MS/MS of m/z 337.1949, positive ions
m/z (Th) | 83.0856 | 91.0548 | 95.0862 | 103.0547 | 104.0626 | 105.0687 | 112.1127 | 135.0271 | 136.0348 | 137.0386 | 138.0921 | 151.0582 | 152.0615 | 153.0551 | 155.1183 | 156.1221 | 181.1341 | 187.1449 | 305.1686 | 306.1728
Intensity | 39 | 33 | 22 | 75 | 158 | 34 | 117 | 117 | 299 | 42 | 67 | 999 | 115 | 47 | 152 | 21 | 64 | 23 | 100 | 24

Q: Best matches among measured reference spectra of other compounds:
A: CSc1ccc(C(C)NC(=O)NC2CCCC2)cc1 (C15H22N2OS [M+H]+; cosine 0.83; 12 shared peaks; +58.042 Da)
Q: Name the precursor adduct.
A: [M+H]+
Q: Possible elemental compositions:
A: C18H25F5 (-0.1 ppm), C18H28N2O2S (+1.4 ppm), C19H29O3P (+6.5 ppm), C13H26F2N6S (-9.4 ppm), C14H24N8S (+9.4 ppm); 31 CHNOPSFCl formulas within 10 ppm
Q: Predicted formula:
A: C18H28N2O2S
Q: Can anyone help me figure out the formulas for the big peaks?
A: 151.0582 C9H11S+, 136.0348 C8H8S+, 104.0626 C8H8+
Q: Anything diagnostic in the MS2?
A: 91.0548 = benzyl/tropylium
Q: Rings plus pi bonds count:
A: 6
Q: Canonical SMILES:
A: COC1(C)CCCN(C(=O)NC(C)c2ccc(SC)cc2)CC1
Q: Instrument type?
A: Bruker timsTOF Pro 2
Q: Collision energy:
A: stepped 20/40/60 eV
Q: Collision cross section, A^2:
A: 183.0
